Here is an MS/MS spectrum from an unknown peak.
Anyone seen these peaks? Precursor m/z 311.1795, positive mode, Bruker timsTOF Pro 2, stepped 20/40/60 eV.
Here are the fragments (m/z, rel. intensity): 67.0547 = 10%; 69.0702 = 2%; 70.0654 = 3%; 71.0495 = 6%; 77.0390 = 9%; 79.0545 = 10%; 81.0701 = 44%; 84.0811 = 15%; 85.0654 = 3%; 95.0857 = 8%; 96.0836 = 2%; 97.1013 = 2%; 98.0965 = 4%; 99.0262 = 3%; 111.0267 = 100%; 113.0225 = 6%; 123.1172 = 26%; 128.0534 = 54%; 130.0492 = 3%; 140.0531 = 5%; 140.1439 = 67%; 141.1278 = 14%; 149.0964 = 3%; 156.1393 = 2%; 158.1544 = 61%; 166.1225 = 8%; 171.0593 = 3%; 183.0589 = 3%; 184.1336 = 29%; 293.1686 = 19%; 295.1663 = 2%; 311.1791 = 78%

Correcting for [M+H]+, the parent compound comes out at 311.1795 - 1.0073 = 310.1722 Da.
Tolerance 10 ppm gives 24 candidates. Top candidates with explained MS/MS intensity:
C13H27FN2O3S -1.3 ppm, 67%
C16H26N2O2S +2.3 ppm, 96%
C9H23FN8OS +7.3 ppm, 89%
C11H24F2N6S -9.3 ppm, 67%
Scoring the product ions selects C16H26N2O2S (mass error +2.3 ppm, RDBE 5).
My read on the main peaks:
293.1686 C16H25N2OS+, loss of water (H2O)
184.1336 C10H18NO2+, loss of C6H9NS
158.1544 C9H20NO+, loss of C7H7NOS
140.1439 C9H18N+, loss of C7H9NO2S
128.0534 C6H10NS+, loss of C10H17NO2
123.1172 C9H15+, loss of C7H12N2O2S
111.0267 C6H7S+, loss of C10H20N2O2
84.0811 C5H10N+, loss of C11H17NO2S
81.0701 C6H9+, loss of C10H18N2O2S
Rough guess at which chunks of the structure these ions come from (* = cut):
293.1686 *CC1(CC(C)C)CCCN1C(=O)NCCc1ccsc1
184.1336 *C(=O)N1CCCC1(CO)CC(C)C
158.1544 *N1CCCC1(CO)CC(C)C
140.1439 *CC1(CC(C)C)CCCN1*
Which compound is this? 2-(hydroxymethyl)-2-(2-methylpropyl)-N-[2-(thiophen-3-yl)ethyl]pyrrolidine-1-carboxamide, C16H26N2O2S, SMILES CC(C)CC1(CO)CCCN1C(=O)NCCc1ccsc1.
